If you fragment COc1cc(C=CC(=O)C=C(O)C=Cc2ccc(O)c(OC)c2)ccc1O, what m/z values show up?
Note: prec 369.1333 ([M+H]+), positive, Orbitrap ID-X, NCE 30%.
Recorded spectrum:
major, >30%: m/z 177.055 [C10H9O3+]
moderate, 5-30%: m/z 145.028 [C9H5O2+]; 151.075 [C9H11O2+]; 161.060 [C10H9O2+]; 175.076 [C11H11O2+]; 253.086; 285.112
minor, <5%: m/z 137.060 [C8H9O2+]; 151.039; 219.065 [C12H11O4+]; 225.091
